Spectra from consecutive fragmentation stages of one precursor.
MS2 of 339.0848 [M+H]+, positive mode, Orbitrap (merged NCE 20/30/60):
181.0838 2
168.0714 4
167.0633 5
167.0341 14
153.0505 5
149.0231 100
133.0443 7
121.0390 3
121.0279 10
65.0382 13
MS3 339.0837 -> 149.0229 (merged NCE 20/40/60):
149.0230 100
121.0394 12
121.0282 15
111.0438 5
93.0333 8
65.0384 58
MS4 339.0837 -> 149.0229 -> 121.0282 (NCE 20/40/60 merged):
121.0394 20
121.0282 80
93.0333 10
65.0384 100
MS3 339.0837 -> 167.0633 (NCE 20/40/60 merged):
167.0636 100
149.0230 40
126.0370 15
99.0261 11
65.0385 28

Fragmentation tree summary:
C17H14F3O4+ -(C9H9F3O)-> C8H5O3+ -(CO)-> C7H5O2+
FORMULA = C17H13F3O4
SMILES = CC(OC(=O)c1ccccc1C(=O)O)c1ccccc1C(F)(F)F
NAME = 2-((1-(2-(trifluoromethyl)phenyl)ethoxy)carbonyl)benzoic acid
